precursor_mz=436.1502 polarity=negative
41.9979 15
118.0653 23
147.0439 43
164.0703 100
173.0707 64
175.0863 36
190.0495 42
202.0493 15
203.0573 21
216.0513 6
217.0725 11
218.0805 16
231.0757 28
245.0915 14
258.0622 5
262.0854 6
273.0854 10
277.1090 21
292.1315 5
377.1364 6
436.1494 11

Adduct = [M-H]-
Candidate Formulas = C18H32ClN3O3S2 (+0.3 ppm), C13H33Cl2N7OS2 (+2.2 ppm), C21H25F2N3O3S (-2.3 ppm), C23H23N3O6 (-2.8 ppm), C15H32FNO8S2 (+4.9 ppm); 101 CHNOPSFCl formulas within 5 ppm
Formula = C23H23N3O6
Fragments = 231.0757 C12H11N2O3-, 190.0495 C10H8NO3-, 175.0863 C10H11N2O-, 173.0707 C10H9N2O-, 164.0703 C9H10NO2-
Diagnostic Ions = 41.9979 = cyanate
Groups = carboxylic acid; amide; methoxy; benzene ring
Smiles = C(c1ccccc1)C(NC(=O)Cn1nc(-c2ccc(OC)c(OC)c2)ccc1=O)C(=O)O
Instrument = Orbitrap ID-X
Collision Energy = NCE 30
